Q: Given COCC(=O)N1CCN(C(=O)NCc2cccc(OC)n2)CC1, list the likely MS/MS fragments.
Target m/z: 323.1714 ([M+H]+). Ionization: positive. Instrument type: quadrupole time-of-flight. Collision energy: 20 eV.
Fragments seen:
122.061	10	C7H8NO+
159.113	43	C7H15N2O2+
165.067	100	C8H9N2O2+
323.172	5	C15H23N4O4+
Ion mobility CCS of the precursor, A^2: 166.3
